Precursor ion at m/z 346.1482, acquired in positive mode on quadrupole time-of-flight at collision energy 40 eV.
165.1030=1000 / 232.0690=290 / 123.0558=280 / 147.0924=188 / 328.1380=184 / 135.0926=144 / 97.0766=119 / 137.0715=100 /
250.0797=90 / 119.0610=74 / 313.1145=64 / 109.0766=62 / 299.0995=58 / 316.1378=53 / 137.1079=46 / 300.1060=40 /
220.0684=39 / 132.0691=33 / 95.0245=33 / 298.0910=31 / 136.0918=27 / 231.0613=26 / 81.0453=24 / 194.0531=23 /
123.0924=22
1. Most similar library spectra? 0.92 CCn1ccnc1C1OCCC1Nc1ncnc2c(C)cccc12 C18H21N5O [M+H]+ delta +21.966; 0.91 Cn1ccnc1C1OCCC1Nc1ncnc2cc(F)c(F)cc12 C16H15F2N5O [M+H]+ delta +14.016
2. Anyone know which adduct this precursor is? [M+H]+
3. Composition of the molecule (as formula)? C17H17F2N5O
4. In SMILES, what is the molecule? n1cnc(NC2CCOC2c2nccn2CC)c2cc(F)c(F)cc12
